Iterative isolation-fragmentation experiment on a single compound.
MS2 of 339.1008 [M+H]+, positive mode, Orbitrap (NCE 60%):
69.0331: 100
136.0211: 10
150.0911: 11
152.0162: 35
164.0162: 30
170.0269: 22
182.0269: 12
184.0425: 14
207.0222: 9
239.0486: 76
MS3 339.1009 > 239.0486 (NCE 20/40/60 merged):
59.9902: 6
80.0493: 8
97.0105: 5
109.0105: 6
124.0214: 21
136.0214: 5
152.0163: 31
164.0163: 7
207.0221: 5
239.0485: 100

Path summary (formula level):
C15H19N2O5S+ -(C5H8O2)-> C10H11N2O3S+
FORMULA	C15H18N2O5S
SMILES	COC(=O)c1c(NC(=O)C2CC2)sc2c1CCN(C(=O)OC)C2
